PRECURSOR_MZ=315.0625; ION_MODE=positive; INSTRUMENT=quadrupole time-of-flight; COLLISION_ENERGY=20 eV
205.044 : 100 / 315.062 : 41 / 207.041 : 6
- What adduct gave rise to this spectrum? [M+H]+
- Provide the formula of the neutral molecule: C16H14N2OS2
- MS2 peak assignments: 205.044 C10H9N2OS+
- Suggested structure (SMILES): O=c1[nH]c(CSc2ccccc2)nc2sc3c(c12)CCC3
- Which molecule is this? 10-[(phenylsulfanyl)methyl]-7-thia-9,11-diazatricyclo[6.4.0.0,2,6]dodeca-1(8),2(6),9-trien-12-one
